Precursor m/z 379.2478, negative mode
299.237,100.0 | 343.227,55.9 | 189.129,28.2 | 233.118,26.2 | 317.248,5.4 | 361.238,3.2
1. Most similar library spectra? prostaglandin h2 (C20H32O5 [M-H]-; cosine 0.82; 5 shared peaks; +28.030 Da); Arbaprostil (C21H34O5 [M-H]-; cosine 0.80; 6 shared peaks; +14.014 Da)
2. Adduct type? [M-H]-
3. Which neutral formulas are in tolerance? C23H37FOS (+0.4 ppm), C16H37N4O4P (-0.4 ppm), C22H36O5 (-3.1 ppm); 13 CHNOPSFCl formulas within 5 ppm
4. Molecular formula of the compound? C22H36O5
5. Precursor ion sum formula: C22H35O5-
6. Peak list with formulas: 361.238 C22H33O4-, 343.227 C22H31O3-, 317.248 C21H33O2-, 299.237 C21H31O-, 233.118 C14H17O3-, 189.129 C13H17O-
7. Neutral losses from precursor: H2O (water) to 361.238, H4O2 (two waters) to 343.227
8. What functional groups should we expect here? carboxylic acid; ketone; alcohol
9. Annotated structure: CCCCC(C)CC(O)C=CC1C(O)CC(=O)C1CCCCC=CC(=O)O
10. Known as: Limaprost
11. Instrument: Orbitrap ID-X
12. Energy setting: 20% (normalized)
